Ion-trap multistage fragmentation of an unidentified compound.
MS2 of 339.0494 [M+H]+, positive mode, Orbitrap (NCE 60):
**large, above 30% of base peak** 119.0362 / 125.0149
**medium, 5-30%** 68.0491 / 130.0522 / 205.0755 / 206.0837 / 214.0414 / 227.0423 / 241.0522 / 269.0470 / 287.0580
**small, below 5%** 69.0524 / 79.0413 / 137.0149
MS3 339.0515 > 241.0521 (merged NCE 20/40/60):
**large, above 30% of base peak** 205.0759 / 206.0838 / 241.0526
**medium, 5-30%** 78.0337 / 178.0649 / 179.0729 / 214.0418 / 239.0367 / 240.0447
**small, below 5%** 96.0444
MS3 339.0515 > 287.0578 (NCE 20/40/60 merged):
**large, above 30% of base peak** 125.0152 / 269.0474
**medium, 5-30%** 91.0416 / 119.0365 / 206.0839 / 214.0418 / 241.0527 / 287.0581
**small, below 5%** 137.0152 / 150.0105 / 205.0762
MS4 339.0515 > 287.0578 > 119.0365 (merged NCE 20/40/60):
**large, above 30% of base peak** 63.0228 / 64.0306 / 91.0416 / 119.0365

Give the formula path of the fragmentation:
C16H11ClF3N2O+ -(C2HF3O)-> C14H10ClN2+
C16H11ClF3N2O+ -(C3O)-> C13H11ClF3N2+
1. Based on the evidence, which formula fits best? C16H10ClF3N2O
2. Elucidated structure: c1cccc2c(C(=O)C(F)(F)F)nc(Cc3ccc(Cl)cc3)n12
